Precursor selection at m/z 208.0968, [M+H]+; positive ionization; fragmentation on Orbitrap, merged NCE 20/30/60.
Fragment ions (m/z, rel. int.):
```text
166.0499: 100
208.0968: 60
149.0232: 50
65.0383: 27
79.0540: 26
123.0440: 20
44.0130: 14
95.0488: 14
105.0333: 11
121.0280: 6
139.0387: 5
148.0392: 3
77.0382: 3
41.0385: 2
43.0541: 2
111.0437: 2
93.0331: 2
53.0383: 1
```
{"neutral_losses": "C3H6 (propene) to 166.0499", "diagnostic_ions": "105.0333 = benzoyl, 77.0382 = phenyl", "formula": "C11H13NO3", "smiles": "O=C(O)c1ccc(C(=O)NC(C)C)cc1", "name": "N-Isopropylterephthalamic acid"}
